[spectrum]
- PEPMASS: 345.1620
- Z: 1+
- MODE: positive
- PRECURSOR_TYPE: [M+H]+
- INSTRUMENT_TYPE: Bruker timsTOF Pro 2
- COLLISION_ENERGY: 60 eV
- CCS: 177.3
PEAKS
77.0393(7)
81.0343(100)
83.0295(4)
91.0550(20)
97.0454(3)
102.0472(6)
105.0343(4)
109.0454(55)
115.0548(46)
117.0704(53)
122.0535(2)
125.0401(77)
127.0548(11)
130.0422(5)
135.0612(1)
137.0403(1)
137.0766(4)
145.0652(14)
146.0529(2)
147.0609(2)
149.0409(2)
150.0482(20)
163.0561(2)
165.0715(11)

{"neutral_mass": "344.1536", "formula": "C19H21FN2O3", "smiles": "O=C(NC1CCCOc2c(F)cccc21)N(Cc1ccoc1)C1CC1"}
